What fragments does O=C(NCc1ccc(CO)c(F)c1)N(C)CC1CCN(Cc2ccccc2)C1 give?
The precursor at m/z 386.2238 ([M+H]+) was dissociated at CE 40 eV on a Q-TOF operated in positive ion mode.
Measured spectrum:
strong (>30%): 91.055 174.129 205.171
medium (5-30%): 160.113 172.113
weak (<5%): 82.066 [C5H8N+] 84.082 [C5H10N+] 96.082 [C6H10N+] 111.061 [C7H8F+] 139.056 [C8H8FO+]
